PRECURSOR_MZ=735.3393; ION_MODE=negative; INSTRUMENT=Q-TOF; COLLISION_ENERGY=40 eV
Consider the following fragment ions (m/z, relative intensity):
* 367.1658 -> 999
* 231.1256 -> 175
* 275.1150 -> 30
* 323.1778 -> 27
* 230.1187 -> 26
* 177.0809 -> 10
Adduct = [2M-H]-
Formula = C21H24N2O4
Groups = carboxylic acid, amide, benzene ring, pyridine, piperidine
Smiles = Cc1cc(C(=O)N2CCCC(C(=O)O)C2)cc(C)c1OCc1cccnc1
